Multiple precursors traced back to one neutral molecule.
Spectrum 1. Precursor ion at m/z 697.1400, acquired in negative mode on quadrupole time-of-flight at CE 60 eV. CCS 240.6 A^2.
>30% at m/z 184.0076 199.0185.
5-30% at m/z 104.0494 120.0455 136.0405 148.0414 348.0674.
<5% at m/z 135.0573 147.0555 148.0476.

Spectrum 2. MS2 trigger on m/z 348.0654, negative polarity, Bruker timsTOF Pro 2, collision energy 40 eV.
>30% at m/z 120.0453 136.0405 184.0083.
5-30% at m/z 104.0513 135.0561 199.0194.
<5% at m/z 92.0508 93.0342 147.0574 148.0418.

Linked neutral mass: 349.0736 from 697.1400 as [2M-H]-; 349.0727 from 348.0654 as [M-H]-
What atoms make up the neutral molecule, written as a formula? C15H15N3O5S
What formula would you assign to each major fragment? from the [2M-H]- precursor, 199.0185 C7H7N2O3S-, 184.0076 C7H6NO3S-, 148.0414 C8H6NO2-, 120.0455 C7H6NO-, 104.0494 C7H6N-
Structure, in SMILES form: NC(=O)c1ccc(S(=O)(=O)NC(Cc2ccncc2)C(=O)O)cc1
Which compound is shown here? 2-(4-carbamoylbenzenesulfonamido)-3-(pyridin-4-yl)propanoic acid
